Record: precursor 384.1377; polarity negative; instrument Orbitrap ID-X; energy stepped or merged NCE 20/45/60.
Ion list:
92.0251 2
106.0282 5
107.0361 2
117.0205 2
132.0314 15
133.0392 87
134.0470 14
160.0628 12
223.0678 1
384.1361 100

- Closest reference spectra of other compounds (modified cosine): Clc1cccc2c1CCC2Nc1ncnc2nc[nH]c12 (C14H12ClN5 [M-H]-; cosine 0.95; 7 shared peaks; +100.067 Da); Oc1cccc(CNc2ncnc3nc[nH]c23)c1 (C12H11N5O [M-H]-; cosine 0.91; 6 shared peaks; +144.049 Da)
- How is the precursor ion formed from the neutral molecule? [M-H]-
- Empirical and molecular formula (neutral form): C21H16FN7
- Major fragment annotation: 160.0628 C7H6N5-; 134.0470 C5H4N5-; 133.0392 C5H3N5-; 132.0314 C5H2N5-
- What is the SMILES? CC(Nc1ncnc2nc[nH]c12)c1cc2ccc(F)cc2nc1-c1ccccn1
